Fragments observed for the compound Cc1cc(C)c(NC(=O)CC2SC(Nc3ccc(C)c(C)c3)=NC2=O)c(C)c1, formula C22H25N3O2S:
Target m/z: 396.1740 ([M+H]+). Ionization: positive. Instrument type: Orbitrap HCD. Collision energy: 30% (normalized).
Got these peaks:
strong (>30%): 181.0791 216.1016 261.0687
medium (5-30%): 122.0961 147.0914 164.0525 215.1176 233.0740
weak (<5%): 86.9895 98.0232 205.0790
